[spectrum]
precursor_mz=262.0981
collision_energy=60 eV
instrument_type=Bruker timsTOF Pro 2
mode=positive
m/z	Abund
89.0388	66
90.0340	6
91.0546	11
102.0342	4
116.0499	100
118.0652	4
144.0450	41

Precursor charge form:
[M+H]+
Formula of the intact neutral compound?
C16H11N3O
Structure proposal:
N#Cc1ccc(NC(=O)c2c[nH]c3ccccc23)cc1
